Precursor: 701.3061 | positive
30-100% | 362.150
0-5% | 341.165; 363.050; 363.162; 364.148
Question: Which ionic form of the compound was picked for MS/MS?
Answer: [2M+Na]+
Question: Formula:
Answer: C19H21N3O3
Question: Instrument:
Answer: Bruker timsTOF Pro 2
Question: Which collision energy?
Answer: stepped 20/40/60 eV
